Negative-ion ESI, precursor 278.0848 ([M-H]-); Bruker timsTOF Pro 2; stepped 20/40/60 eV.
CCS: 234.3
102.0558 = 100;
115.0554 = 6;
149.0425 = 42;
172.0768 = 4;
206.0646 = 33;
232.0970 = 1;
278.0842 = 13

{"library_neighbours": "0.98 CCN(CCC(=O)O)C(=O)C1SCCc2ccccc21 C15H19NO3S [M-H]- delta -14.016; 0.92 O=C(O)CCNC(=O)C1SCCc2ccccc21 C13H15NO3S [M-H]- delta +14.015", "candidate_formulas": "C9H18ClN5OS (+0.1 ppm), C15H10FN5 (+0.2 ppm), C8H18N5O2PS (+0.7 ppm), C14H17NO3S (-3.0 ppm), C14H15ClFN3 (-6.4 ppm); 26 CHNOPSFCl formulas within 10 ppm", "formula": "C14H17NO3S", "groups": "carboxylic acid; amide; thioether; benzene ring", "smiles": "CN(CCC(=O)O)C(=O)C1SCCc2ccccc21", "name": "3-[1-(3,4-dihydro-1H-2-benzothiopyran-1-yl)-N-methylformamido]propanoic acid"}
